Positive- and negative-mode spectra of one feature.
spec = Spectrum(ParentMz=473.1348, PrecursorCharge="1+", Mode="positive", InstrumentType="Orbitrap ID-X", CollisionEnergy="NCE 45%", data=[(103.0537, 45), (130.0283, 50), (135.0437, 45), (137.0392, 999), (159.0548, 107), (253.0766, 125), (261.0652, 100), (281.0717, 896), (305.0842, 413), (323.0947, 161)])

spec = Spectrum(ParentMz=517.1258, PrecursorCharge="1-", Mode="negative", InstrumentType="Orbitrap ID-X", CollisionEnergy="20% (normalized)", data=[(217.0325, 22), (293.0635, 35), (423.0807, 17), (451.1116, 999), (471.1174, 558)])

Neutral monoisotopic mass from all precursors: 472.1275 from 473.1348 as [M+H]+, 472.1276 from 517.1258 as [M+HCOO]-.
Top-ranked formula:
C22H16F4N6O2
Annotate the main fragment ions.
from the [M+HCOO]- precursor, 451.1116 C22H14F3N6O2-
2D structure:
C(=O)(c1cc(Cc2n[nH]c(=O)c3ccccc23)ccc1F)N1CCn2nc(C(F)(F)F)nc2C1
Can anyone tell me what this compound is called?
Fluzoparib
